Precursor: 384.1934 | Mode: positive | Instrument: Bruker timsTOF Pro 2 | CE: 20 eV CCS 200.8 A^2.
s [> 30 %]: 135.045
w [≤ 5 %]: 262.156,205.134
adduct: [M+H]+
formula: C21H25N3O4
groups: amide, aniline nitrogen, benzene ring
smiles: CCCC(=O)Nc1cccc(NCC(=O)NCc2ccc3c(c2)OCO3)c1C
name: N-{3-[({[(1,3-dioxaindan-5-yl)methyl]carbamoyl}methyl)amino]-2-methylphenyl}butanamide
